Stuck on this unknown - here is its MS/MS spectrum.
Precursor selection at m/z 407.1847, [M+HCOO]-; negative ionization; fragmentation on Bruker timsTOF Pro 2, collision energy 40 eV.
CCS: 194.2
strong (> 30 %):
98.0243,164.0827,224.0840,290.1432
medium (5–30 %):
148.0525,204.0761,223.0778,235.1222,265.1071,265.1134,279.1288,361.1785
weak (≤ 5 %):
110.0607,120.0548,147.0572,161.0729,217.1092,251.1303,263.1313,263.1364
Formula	C17H23FN6O2
Smiles	CCN1C(=O)CC(C(=O)NCc2cnn(CCF)c2)C1c1nccn1C
